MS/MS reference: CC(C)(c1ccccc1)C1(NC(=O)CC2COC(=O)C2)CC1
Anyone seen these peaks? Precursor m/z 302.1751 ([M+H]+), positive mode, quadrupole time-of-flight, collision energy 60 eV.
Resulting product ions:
MZ,Rel. Int. %
115.055,100
91.055,94
117.070,55
129.070,33
103.055,15
77.039,13
128.062,12
132.081,11
146.097,11
105.070,10
147.104,7
79.055,6
109.029,5
131.086,5
141.070,3
127.055,3
